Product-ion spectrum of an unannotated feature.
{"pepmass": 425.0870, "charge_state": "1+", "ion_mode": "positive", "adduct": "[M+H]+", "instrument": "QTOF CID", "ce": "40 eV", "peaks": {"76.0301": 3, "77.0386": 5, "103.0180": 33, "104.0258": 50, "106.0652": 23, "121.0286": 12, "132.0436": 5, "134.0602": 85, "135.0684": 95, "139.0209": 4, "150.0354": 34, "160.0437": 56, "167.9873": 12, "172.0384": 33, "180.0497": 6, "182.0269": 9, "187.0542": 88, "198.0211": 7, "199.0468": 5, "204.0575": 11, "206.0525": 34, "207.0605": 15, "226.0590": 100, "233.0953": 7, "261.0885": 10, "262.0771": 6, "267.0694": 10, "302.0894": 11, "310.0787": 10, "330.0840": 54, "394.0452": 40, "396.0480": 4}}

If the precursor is [M+H]+, then M = 425.0870 - 1.0073 = 424.0797 Da.
10 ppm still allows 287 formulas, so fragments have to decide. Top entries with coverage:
C17H13N8O4P 0.0 ppm, 100%
C16H15ClF2N8S +0.1 ppm, 100%
C19H16F3N2O4P -0.6 ppm, 100%
C15H16N6O7S -0.9 ppm, 100%
C18H15F3N4O3S -4.7 ppm, 100%
Although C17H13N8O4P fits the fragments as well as C18H15F3N4O3S does, the formula is C18H15F3N4O3S (-4.7 ppm, RDBE 12).
Taking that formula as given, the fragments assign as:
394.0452 C17H11F3N3O3S+, loss of methylamine (CH5N)
226.0590 C10H7F3N3+, loss of C8H9NO3S
206.0525 C10H6F2N3+, loss of C8H10FNO3S
134.0602 C8H8NO+, loss of C10H8F3N3O2S
103.0180 C7H3O+, loss of C11H13F3N4O2S
Substructures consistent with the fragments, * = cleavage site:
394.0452 *C(=O)c1ccc(S(=O)(=O)Nc2cnn(-c3ccccc3)c2C(F)(F)F)cc1
226.0590 *Nc1cnn(-c2ccccc2)c1C(F)(F)F
134.0602 *c1ccc(C(=O)NC)cc1
103.0180 *C(=O)c1ccc(*)cc1
These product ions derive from CNC(=O)c1ccc(S(=O)(=O)Nc2cnn(-c3ccccc3)c2C(F)(F)F)cc1, molecular formula C18H15F3N4O3S.
